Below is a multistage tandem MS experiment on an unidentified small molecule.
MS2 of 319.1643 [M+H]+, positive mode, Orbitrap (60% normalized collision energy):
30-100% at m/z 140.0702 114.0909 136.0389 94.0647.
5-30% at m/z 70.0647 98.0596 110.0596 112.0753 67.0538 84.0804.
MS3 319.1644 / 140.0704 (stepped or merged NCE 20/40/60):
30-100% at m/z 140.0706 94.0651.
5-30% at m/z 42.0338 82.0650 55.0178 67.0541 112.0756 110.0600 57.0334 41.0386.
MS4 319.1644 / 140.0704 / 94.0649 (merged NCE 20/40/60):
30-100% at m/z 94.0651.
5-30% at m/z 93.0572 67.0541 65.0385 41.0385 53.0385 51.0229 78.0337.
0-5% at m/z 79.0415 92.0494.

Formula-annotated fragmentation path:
C17H23N2O4+, minus C10H13NO2 gives C7H10NO2+, minus CH2O2 gives C6H8N+
{"formula": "C17H22N2O4", "smiles": "CCCOc1ccccc1N1C(=O)CC(N2CCOCC2)C1=O"}
